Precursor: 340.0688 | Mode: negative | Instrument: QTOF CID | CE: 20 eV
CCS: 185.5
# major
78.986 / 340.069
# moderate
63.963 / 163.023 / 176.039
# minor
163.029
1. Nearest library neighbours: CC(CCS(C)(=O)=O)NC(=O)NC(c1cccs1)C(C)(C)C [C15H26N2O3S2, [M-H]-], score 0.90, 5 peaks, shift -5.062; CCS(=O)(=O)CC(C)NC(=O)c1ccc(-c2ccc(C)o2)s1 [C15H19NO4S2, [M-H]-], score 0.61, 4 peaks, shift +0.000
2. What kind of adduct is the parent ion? [M-H]-
3. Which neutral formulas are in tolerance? C9H18F3NO7S (+1.4 ppm), C15H19NO4S2 (+1.5 ppm), C11H19NO9S (-5.8 ppm), C19H11N5S (+7.5 ppm), C13H18F3NO2S2 (+8.7 ppm); 90 CHNOPSFCl formulas within 10 ppm
4. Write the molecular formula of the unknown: C15H19NO4S2
5. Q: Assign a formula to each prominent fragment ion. 176.039 C6H10NO3S-; 163.023 C9H7OS-; 78.986 CH3O2S-
6. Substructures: amide; sulfone; furan; thiophene
7. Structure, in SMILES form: Cc1ccc(-c2ccc(C(=O)NCC(C)(C)S(C)(=O)=O)s2)o1
8. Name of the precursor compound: N-(2-methanesulfonyl-2-methylpropyl)-5-(5-methylfuran-2-yl)thiophene-2-carboxamide
